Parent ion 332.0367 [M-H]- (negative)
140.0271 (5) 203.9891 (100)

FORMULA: C13H16ClNO5S
SMILES: Cc1ccc(Cl)c(S(=O)(=O)NC2(CC(=O)O)CCOC2)c1
INSTRUMENT: Orbitrap ID-X
COLLISION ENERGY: 30% (normalized)
